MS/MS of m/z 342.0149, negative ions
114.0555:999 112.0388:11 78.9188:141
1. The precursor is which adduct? [M-H]-
2. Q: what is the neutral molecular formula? C14H15BrFNO3
3. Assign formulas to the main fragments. 114.0555 C5H8NO2-; 78.9188 Br-
4. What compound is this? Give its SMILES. O=C(O)C1CCCN1C(=O)CCc1ccc(Br)cc1F
5. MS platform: Bruker timsTOF Pro 2
6. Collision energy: 40 eV
7. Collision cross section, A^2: 170.3
